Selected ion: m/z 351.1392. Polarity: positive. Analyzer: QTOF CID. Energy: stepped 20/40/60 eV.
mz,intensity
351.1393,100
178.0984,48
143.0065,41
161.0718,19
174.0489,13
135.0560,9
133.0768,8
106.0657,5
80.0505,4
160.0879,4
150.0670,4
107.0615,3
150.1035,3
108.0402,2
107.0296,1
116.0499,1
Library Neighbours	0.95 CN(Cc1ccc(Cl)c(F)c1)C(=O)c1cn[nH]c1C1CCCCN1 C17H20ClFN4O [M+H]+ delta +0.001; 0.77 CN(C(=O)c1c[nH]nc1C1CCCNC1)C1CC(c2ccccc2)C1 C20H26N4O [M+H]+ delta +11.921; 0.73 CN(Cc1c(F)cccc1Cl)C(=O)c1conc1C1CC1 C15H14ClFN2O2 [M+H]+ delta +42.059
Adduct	[M+H]+
Neutral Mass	350.1310
Formula	C17H20ClFN4O
Fragments	174.0489 C8H10ClFN+, 161.0718 C9H9N2O+, 150.0670 C7H8N3O+, 143.0065 C7H5ClF+, 135.0560 C7H7N2O+, 106.0657 C7H8N+
Smiles	CN(Cc1ccc(F)cc1Cl)C(=O)c1cn[nH]c1C1CCCCN1
Name	N-[(2-chloro-4-fluorophenyl)methyl]-N-methyl-5-(piperidin-2-yl)-1H-pyrazole-4-carboxamide
